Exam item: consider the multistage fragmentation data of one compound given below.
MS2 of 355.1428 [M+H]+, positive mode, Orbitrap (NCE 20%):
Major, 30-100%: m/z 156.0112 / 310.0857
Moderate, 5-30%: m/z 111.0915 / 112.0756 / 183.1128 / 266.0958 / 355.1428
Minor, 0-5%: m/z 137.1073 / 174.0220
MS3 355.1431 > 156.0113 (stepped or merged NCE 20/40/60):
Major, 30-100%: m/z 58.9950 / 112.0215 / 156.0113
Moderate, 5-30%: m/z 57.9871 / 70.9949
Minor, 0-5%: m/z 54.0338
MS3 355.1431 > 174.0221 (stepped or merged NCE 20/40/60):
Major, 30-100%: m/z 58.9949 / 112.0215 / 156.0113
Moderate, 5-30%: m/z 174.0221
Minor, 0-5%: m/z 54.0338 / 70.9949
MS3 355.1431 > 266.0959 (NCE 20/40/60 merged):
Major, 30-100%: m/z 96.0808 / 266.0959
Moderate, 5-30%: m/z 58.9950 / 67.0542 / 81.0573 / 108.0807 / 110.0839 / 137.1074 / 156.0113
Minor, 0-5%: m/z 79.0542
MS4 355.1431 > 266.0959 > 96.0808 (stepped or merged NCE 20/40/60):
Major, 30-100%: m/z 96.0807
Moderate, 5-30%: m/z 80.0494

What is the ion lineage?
C15H23N4O4S+ -(C9H17N3O2)-> C6H6NO2S+
C15H23N4O4S+ -(C3H7NO2)-> C12H16N3O2S+ -(C6H6N2O2S)-> C6H10N+
formula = C15H22N4O4S
name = 2-(1-{[1-(dimethylcarbamoyl)piperidin-4-yl]formamido}ethyl)-1,3-thiazole-5-carboxylic acid
smiles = CC(NC(=O)C1CCN(C(=O)N(C)C)CC1)c1ncc(C(=O)O)s1
